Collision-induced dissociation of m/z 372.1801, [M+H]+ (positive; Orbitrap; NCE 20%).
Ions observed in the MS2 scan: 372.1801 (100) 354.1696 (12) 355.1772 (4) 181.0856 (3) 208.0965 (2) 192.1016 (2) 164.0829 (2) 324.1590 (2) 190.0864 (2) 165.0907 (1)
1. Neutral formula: C21H25NO5
2. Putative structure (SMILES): O(C)c1cc2c(cc1OC)CC[N+]1([O-])Cc3c(ccc(OC)c3OC)CC21
3. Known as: Corynoxidine
